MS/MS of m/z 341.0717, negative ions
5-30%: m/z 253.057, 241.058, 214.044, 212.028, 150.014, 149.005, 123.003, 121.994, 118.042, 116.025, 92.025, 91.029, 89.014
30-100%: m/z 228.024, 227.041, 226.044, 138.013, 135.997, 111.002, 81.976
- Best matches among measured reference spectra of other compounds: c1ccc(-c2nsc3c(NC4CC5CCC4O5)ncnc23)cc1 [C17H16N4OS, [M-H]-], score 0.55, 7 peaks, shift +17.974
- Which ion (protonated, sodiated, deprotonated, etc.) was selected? [M-H]-
- Monoisotopic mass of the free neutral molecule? 342.0787
- Suggest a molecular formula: C16H14N4O3S
- Which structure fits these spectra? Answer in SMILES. O=C(O)C1CN(c2ncnc3c(-c4ccccc4)nsc23)CCO1
- Which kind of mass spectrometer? Bruker timsTOF Pro 2
- CE: 60 eV
- Collision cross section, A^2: 183.0
